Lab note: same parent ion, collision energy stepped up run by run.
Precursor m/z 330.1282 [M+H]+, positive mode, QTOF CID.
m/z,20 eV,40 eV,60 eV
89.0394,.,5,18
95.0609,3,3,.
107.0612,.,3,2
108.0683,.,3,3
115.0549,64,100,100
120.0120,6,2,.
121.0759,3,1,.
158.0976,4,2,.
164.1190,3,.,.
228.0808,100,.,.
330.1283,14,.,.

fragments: 115.0549 C9H7+
formula: C17H19N3O2S
smiles: C(C#Cc1ccccc1)N1CCS(=O)(=O)CC1c1cnn(C)c1
